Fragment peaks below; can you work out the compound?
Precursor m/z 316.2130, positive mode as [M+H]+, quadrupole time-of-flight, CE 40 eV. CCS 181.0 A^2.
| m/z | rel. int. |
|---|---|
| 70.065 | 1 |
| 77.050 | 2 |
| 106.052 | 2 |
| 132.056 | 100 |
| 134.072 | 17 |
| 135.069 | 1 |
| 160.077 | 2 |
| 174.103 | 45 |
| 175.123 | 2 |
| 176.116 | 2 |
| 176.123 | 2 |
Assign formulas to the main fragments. 174.103 C10H12N3+, 134.072 C7H8N3+, 132.056 C7H6N3+. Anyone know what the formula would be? C17H25N5O. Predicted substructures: lactam, tertiary amine, pyridine, piperazine, pyrazole. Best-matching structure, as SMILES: CC(C)C1C(=O)NCCN1Cc1cnc2c(cnn2C(C)C)c1.
